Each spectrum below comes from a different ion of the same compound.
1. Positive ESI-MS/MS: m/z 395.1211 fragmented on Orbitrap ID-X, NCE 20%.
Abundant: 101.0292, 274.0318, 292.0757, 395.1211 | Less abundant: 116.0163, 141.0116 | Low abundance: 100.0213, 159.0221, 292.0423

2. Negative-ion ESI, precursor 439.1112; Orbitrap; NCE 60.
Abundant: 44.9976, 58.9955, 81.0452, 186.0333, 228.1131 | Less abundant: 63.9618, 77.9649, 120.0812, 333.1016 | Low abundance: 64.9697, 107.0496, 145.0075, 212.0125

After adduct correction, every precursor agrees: 394.1138 from 395.1211 as [M+H]+; 394.1130 from 439.1112 as [M+HCOO]-.
Formula	C17H22N4O3S2
Fragments	from the [M+H]+ precursor, 292.0757 C13H14N3O3S+; 116.0163 C4H6NOS+; 101.0292 C4H7NS+; 100.0213 C4H6NS+
Name	N-(3,5-DIMETHYLPHENYL)-1-METHYL-3-(THIOMORPHOLINE-4-SULFONYL)-1H-PYRAZOLE-4-CARBOXAMIDE
Smiles	Cc1cc(C)cc(NC(=O)c2cn(C)nc2S(=O)(=O)N2CCSCC2)c1
